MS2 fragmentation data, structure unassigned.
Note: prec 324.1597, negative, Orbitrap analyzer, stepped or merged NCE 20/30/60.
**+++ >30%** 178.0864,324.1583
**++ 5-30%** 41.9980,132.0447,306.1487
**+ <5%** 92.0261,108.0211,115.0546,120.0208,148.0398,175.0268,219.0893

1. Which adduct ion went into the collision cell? [M-H]-
2. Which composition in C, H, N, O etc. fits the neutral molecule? C20H23NO3
3. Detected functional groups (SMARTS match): amide, alcohol, benzene ring
4. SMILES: c1(C(=O)NCC2(O)Cc3ccccc3C2)ccc(OC(C)C)cc1
